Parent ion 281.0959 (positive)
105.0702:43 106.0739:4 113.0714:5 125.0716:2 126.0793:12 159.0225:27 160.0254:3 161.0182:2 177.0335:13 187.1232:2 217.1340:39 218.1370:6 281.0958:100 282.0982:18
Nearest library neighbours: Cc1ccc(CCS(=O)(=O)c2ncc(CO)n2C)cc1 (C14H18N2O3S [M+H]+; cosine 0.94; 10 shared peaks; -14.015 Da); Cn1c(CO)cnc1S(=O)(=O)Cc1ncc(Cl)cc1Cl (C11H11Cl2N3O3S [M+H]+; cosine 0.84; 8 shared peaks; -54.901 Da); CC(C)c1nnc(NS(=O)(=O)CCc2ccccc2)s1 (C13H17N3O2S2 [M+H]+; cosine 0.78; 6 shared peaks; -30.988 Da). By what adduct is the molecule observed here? [M+H]+. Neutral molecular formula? C13H16N2O3S. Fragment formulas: 159.0225 C5H7N2O2S+; 113.0714 C5H9N2O+; 105.0702 C8H9+. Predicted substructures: sulfone; alcohol; benzene ring; imidazole. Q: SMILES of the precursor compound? c1(CO)cnc(S(=O)(=O)CCc2ccccc2)n1C. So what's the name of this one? [1-methyl-2-(2-phenylethanesulfonyl)-1H-imidazol-5-yl]methanol. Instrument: Bruker timsTOF Pro 2. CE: 20 eV. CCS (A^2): 155.5.
